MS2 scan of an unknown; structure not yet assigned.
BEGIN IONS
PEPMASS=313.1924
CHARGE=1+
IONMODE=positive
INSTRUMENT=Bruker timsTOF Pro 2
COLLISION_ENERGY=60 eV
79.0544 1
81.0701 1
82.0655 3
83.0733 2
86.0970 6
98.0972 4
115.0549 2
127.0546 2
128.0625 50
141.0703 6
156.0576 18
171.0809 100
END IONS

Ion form [M+H]+; neutral M computed as 313.1924 - 1.0073 = 312.1851.
Mass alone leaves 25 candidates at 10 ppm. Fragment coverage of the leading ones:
C10H26FN6O2P +4.0 ppm, 62%
C19H24N2O2 +4.3 ppm, 98%
C9H22F2N8O2 +5.6 ppm, 62%
Note: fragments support C19H24N2O2 best. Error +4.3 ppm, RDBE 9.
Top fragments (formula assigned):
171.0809 C12H11O+, loss of C7H14N2O
156.0576 C11H8O+, loss of C8H17N2O
141.0703 C11H9+, loss of C8H16N2O2
128.0625 C10H8+, loss of C9H17N2O2
98.0972 C6H12N+, loss of C13H13NO2
86.0970 C5H12N+, loss of C14H13NO2
Rough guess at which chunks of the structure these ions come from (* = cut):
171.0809 *Cc1cccc2ccc(OC)cc12
156.0576 *c1cccc2ccc(OC)cc12
141.0703 *Cc1cccc2ccc(*)cc12
128.0625 *c1ccc2cccc(*)c2c1
Annotation: COc1ccc2cccc(CC(=O)NC3CCNC3(C)C)c2c1, C19H24N2O2
